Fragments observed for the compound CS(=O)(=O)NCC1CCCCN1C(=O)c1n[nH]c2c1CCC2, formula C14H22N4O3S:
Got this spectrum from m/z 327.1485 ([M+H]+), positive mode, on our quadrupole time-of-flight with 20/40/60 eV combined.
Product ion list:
(77.039 7) = C6H5+
(98.097 9) = C6H12N+
(135.056 100) = C7H7N2O+
(193.101 50) = C7H17N2O2S+
(231.161 4) = C13H19N4+
(232.145 10) = C13H18N3O+
(309.139 13) = C14H21N4O2S+
(327.149 42) = C14H23N4O3S+
